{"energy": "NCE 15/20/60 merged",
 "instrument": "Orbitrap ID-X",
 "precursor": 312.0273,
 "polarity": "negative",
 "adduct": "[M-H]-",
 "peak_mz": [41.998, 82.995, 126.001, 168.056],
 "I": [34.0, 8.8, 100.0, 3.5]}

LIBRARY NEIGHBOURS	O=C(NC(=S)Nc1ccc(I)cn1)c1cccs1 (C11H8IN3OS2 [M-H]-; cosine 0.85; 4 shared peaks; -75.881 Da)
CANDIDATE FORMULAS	C15H11N3OS2 (+0.7 ppm), C12H9F2N3O3S (+4.2 ppm), C12H9F6NS (-4.5 ppm); 37 CHNOPSFCl formulas within 5 ppm
FORMULA	C15H11N3OS2
RDBE	12
SMILES	O=C(NC(=S)Nc1cccc2ncccc12)c1cccs1
NAME	N-(quinolin-5-ylcarbamothioyl)thiophene-2-carboxamide
